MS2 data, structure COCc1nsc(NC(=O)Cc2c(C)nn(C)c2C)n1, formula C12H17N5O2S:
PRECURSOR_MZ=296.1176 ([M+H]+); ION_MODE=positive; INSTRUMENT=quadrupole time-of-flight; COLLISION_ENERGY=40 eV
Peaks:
strong (>30%): 123.093 [C7H11N2+] 151.088 [C8H11N2O+]
medium (5-30%): 82.065 114.013 [C3H4N3S+]
